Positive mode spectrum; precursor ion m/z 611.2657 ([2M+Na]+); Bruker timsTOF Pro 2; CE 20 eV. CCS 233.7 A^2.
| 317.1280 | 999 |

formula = C15H19FN2O3
